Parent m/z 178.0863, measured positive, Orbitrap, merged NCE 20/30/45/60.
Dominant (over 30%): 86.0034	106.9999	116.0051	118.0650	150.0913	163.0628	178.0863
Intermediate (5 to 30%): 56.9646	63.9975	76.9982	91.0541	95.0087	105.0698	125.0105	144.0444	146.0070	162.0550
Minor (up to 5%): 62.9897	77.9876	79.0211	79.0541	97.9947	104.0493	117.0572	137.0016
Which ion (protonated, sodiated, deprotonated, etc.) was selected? [M+H]+
Which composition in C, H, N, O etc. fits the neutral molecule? C10H11NO2
Substructures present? carboxylic acid, aniline nitrogen, benzene ring
Structure, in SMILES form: CN1CCc2ccc(C(=O)O)cc21
